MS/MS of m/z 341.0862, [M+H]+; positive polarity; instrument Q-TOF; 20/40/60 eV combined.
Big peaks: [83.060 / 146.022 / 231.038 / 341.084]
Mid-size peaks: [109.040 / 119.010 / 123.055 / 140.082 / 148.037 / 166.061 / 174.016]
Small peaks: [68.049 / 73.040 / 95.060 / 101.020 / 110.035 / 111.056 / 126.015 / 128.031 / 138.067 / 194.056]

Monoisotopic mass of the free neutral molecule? 340.0783
Ion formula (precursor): C14H12F3N4O3+
Annotated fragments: 231.038 C9H6F3N2O2+; 146.022 C6H3F3N+; 83.060 C4H7N2+
What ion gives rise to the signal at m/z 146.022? C6H3F3N+
State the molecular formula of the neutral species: C14H11F3N4O3
Which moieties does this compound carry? amide, benzene ring, aryl fluoride
Give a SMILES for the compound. O=C(NCc1nc(C2CC2)no1)C(=O)Nc1ccc(F)c(F)c1F
